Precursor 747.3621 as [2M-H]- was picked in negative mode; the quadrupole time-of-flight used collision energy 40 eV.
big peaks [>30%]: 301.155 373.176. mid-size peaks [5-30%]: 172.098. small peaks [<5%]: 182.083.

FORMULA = C20H26N2O5
SMILES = O=C(O)CCN(C(=O)C1CC(=O)N(Cc2ccccc2)C1)C1CCOCC1
